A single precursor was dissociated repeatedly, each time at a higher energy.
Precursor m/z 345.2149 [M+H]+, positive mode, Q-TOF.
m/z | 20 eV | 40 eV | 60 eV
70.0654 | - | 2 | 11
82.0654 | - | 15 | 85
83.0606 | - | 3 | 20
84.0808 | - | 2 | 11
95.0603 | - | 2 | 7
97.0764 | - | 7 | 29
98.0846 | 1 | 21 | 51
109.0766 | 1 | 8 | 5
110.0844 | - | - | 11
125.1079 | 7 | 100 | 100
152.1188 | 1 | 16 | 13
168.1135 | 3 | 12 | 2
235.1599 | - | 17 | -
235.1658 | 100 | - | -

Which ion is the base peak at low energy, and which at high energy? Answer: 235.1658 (C11H19N6+) and 125.1079 (C7H13N2+), respectively.
Q: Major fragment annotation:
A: 235.1658 C11H19N6+, 168.1135 C8H14N3O+, 152.1188 C8H14N3+, 125.1079 C7H13N2+, 110.0844 C6H10N2+, 98.0846 C5H10N2+, 97.0764 C5H9N2+, 84.0808 C5H10N+
Q: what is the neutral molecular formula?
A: C16H24N8O
Q: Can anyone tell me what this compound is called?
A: 1-[1-(3-cyclopropyl-1,2,4-oxadiazol-5-yl)ethyl]-4-[(1-cyclopropyl-1H-1,2,3,4-tetrazol-5-yl)methyl]piperazine
Q: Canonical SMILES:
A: CC(c1nc(C2CC2)no1)N1CCN(Cc2nnnn2C2CC2)CC1
